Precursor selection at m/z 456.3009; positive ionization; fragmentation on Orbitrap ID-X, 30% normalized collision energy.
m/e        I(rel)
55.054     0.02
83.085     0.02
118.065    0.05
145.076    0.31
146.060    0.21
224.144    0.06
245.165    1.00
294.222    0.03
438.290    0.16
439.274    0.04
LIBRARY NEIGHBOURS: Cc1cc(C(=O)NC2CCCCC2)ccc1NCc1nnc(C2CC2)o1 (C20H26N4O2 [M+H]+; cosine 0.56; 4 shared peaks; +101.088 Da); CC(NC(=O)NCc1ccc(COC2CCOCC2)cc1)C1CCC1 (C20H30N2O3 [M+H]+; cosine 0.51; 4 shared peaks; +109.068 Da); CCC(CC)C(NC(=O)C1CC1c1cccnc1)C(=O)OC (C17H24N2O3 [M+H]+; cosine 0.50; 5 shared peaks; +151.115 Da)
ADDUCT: [M+H]+
FORMULA: C30H37N3O
SMILES: CCCc1ccc(-c2ccc(N(CC(N)C(C)CC)C(=O)C3CC3c3ccccn3)cc2)cc1
NAME: (1R,2R)-2-PCCA
